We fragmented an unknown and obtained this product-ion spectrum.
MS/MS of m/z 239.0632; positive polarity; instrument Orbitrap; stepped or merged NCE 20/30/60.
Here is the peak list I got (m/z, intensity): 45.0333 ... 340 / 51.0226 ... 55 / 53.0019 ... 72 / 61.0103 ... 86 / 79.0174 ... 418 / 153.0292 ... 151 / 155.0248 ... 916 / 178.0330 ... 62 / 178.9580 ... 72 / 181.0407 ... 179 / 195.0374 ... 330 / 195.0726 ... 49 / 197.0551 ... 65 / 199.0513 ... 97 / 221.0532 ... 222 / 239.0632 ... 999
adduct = [M+H]+
formula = C8H9F3N2O3
smiles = C(=O)(O)c1c(C)nn(CCO)c1C(F)(F)F
name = 1-(2-hydroxyethyl)-3-methyl-5-(trifluoromethyl)-1H-pyrazole-4-carboxylic acid
